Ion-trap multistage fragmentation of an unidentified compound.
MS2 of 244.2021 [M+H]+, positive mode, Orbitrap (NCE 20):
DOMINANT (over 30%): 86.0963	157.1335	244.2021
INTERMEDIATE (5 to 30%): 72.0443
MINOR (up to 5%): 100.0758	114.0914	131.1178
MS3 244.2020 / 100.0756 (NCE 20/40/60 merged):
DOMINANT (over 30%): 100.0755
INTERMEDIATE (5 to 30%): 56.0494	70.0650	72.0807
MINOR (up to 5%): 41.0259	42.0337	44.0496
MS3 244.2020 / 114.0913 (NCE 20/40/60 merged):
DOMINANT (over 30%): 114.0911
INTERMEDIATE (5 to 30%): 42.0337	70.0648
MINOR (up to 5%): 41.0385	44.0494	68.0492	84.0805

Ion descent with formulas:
C12H26N3O2+, minus C7H16N2O gives C5H10NO+
C12H26N3O2+, minus C6H14N2O gives C6H12NO+
Q: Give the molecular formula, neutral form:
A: C12H25N3O2
Q: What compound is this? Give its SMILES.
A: C(C)(CC)C(N)C(=O)NCCN1CCOCC1
